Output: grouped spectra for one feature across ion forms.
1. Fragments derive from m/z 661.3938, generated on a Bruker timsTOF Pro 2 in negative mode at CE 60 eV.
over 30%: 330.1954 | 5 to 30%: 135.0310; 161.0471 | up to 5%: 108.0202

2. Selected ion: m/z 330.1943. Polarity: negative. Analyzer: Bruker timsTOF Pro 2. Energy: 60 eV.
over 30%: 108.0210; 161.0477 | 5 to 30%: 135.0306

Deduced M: 331.2005 from 661.3938 as [2M-H]-, 331.2016 from 330.1943 as [M-H]-.
formula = C17H25N5O2
fragments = from the [M-H]- precursor, 161.0477 C7H5N4O-, 135.0306 C5H3N4O-
name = 4-cyclohexyl-N-(1-{8-oxo-7H,8H-[1,2,4]triazolo[4,3-a]pyrazin-3-yl}ethyl)butanamide
smiles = CC(NC(=O)CCCC1CCCCC1)c1nnc2c(=O)[nH]ccn12
